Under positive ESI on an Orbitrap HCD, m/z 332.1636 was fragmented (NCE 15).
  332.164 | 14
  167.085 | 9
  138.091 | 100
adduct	[M+H]+
formula	C22H21NO2
fragments	167.085 C13H11+, 138.091 C8H12NO+
rdbe	13
smiles	c1ccccc1-c1ccc(CC(=O)Nc2ccccc2OCC)cc1
